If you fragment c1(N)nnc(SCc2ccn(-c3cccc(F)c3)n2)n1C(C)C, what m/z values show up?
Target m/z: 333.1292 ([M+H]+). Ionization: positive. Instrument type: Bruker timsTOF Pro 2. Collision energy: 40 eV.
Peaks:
LARGE [over 30%]: m/z 175.067 [C10H8FN2+]
MEDIUM [5 to 30%]: m/z 134.040,135.048,148.056
